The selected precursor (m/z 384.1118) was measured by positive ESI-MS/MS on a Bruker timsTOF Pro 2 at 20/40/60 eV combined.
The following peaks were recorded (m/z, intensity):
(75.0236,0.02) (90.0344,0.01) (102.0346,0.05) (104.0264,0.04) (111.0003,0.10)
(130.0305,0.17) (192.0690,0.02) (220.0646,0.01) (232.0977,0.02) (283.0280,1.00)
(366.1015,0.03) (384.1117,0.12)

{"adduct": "[M+H]+", "fragments": "366.1015 C20H17ClN3O2+; 283.0280 C15H8ClN2O2+; 130.0305 C8H4NO+; 111.0003 C6H4Cl+; 102.0346 C7H4N+", "formula": "C20H18ClN3O3", "rdbe": "13", "smiles": "c1(C(=O)N2CCC(C)(O)C2)ccccc1-c1nc(-c2cccc(Cl)c2)no1", "name": "1-{2-[3-(3-chlorophenyl)-1,2,4-oxadiazol-5-yl]benzoyl}-3-methylpyrrolidin-3-ol"}
